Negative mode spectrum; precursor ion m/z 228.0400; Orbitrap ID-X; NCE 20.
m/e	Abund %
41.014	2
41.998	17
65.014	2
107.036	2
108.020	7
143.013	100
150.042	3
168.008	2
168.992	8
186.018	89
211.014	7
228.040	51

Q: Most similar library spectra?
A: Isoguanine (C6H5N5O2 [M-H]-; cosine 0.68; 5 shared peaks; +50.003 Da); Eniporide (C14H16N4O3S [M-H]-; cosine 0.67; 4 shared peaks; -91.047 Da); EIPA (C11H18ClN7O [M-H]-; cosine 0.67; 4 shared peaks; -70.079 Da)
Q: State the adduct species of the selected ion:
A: [M-H]-
Q: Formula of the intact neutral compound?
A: C6H8ClN7O
Q: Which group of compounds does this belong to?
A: Diazines / Pyrazines
Q: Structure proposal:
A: NC(N)=NC(=O)c1nc(Cl)c(N)nc1N
Q: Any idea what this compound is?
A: Amiloride
